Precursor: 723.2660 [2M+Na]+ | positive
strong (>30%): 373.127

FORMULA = C19H18N4O3
FRAGMENTS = 373.127 C19H18N4NaO3+
INSTRUMENT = Bruker timsTOF Pro 2
COLLISION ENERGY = stepped 20/40/60 eV
CCS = 250.6
